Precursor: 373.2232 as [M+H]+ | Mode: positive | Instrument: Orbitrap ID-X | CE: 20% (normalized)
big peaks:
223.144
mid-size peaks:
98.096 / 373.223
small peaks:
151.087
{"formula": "C20H28N4O3", "rdbe": "9", "smiles": "O=C1CC(C(=O)N2CCC(COc3cc(C4CCC4)ncn3)CC2)CN1C"}
